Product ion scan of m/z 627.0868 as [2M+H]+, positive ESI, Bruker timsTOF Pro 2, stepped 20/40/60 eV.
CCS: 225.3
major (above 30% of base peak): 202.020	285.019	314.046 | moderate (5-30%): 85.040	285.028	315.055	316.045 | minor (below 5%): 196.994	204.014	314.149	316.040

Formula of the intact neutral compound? C13H13Cl2N3O2. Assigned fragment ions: 285.019 C12H11Cl2N2O2+; 202.020 C9H10Cl2N+; 85.040 C3H5N2O+. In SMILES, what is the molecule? Clc1c(Cl)ccc2c1CCN(C(=O)C1CNC(=O)N1)C2.
